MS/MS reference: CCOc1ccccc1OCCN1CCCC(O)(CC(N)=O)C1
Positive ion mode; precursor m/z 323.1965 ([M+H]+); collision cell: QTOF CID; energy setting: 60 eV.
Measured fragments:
high at m/z 108.0815 [C7H10N+] 96.0816 [C6H10N+] 95.0734 [C6H9N+] 94.0658 [C6H8N+] 80.0502 [C5H6N+].
mid at m/z 126.0923 [C7H12NO+] 124.1128 [C8H14N+] 122.0975 [C8H12N+] 121.0292 [C7H5O2+] 110.0976 [C7H12N+] 82.0655 [C5H8N+] 79.0552 [C6H7+].
CCS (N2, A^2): 172.9
